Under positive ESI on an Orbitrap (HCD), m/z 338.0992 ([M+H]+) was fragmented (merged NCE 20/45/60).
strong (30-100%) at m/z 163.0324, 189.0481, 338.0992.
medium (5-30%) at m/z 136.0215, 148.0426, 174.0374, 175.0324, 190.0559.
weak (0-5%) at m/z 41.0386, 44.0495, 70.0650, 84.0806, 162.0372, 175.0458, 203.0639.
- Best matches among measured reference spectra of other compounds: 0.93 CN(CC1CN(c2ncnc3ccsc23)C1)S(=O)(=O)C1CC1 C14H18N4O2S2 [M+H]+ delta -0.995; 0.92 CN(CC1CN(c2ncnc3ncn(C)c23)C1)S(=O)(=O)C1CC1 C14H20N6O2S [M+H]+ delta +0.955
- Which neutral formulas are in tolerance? C15H19N3O2S2 (+0.2 ppm), C14H21ClFNO3S (+1.3 ppm), C17H14F3NO3 (-1.9 ppm), C9H17Cl2N9O (-4.1 ppm); 43 CHNOPSFCl formulas within 5 ppm
- Anyone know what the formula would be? C15H19N3O2S2
- For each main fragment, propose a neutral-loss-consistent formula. 189.0481 C10H9N2S+, 163.0324 C8H7N2S+, 136.0215 C7H6NS+
- In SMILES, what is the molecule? CN(CC1CN(c2nc3ccccc3s2)C1)S(=O)(=O)C1CC1
